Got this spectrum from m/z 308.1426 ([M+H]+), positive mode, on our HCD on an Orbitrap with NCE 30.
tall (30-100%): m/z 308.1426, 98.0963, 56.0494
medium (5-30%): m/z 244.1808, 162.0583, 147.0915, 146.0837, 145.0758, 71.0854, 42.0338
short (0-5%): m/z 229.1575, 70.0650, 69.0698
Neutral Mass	307.1354
Precursor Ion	C15H22N3O2S+
Fragments	162.0583 C6H12NO2S+; 147.0915 C9H11N2+; 146.0837 C9H10N2+; 98.0963 C6H12N+; 56.0494 C3H6N+
Formula	C15H21N3O2S
Smiles	Cc1cc2ncn(S(=O)(=O)N3CCC(C)CC3)c2cc1C
Name	5,6-dimethyl-1-[(4-methyl-1-piperidinyl)sulfonyl]-1H-benzimidazole
